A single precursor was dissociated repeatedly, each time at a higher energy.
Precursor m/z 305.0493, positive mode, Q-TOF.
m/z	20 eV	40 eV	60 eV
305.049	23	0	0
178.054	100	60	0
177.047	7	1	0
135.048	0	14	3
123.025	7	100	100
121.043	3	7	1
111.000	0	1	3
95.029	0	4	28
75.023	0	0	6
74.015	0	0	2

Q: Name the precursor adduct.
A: [M+H]+
Q: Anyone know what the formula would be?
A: C15H10ClFN2O2
Q: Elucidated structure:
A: c1cccc(Cl)c1OCc1nnc(-c2ccccc2F)o1
